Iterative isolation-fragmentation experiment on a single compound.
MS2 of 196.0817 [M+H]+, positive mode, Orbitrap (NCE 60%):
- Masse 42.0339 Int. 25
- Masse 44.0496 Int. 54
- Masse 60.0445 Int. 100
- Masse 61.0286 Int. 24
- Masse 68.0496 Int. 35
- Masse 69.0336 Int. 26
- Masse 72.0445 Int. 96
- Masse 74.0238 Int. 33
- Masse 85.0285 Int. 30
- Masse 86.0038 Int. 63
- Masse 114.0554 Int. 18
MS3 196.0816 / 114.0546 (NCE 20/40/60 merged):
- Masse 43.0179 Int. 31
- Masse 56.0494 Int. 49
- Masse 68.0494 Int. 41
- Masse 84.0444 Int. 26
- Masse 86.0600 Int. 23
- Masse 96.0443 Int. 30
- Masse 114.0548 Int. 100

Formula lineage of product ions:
C6H14NO6+, minus CH6O4 gives C5H8NO2+
1. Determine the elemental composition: C6H13NO6
2. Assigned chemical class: Carboxylic acids and derivatives
3. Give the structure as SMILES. NC(C(=O)O)C(O)C(O)C(O)CO
4. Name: D-Glucosaminic acid
